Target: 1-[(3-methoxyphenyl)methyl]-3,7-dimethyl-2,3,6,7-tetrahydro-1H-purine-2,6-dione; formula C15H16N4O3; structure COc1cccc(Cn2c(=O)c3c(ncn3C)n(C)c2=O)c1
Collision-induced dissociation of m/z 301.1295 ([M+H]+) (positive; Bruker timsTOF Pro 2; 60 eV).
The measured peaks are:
91.054 | 1.000
121.065 | 0.564
78.047 | 0.428
77.039 | 0.339
106.041 | 0.150
65.039 | 0.132
83.061 | 0.068
123.043 | 0.062
82.052 | 0.036
81.045 | 0.032
110.071 | 0.031
151.062 | 0.024
108.056 | 0.023
136.049 | 0.021
